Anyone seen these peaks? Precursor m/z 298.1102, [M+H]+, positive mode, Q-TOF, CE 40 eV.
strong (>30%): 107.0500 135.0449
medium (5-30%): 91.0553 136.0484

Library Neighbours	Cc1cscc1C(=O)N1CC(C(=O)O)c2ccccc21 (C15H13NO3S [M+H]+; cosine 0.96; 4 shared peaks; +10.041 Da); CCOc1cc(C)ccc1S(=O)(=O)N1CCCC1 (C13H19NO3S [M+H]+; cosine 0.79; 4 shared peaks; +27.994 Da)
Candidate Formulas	C15H12FN5O (+1.1 ppm), C14H19NO4S (-1.9 ppm), C17H15NO4 (+9.5 ppm); 30 CHNOPSFCl formulas within 10 ppm
Formula	C14H19NO4S
Rdbe	6
Smiles	CC(C)C1(S(=O)(=O)NCc2ccc(C(=O)O)cc2)CC1
